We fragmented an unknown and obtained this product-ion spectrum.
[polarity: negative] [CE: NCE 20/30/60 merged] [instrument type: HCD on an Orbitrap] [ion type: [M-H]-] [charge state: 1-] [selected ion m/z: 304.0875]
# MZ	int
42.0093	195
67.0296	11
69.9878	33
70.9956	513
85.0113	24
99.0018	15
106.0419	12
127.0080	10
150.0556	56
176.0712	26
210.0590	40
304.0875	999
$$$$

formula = C13H15N5O2S
smiles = COc1ccc(C(=O)N2CCSCC2c2nn[nH]n2)cc1
name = 4-(4-methoxybenzoyl)-3-(1H-1,2,3,4-tetrazol-5-yl)thiomorpholine
